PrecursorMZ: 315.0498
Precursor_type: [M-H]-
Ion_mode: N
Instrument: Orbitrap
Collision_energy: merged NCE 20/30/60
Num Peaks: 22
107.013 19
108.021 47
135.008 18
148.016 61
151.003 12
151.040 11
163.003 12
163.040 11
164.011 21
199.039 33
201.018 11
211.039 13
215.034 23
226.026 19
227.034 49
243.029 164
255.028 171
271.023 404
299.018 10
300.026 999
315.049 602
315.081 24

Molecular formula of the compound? C16H12O7. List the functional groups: phenol, methoxy, benzene ring. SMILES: COc1c(-c2ccc(O)c(O)c2)oc2cc(O)cc(O)c2c1=O. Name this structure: 3-O-Methylquercetin.
